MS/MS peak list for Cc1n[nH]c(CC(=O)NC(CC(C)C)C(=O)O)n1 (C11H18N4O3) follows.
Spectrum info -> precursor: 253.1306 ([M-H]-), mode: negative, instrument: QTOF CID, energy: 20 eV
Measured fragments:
strong, over 30%: 122.0359,130.0876,253.1316 | medium, 5 to 30%: 96.0572,209.1409 | weak, up to 5%: 191.1301,192.1148,235.1197
Collision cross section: 161.1
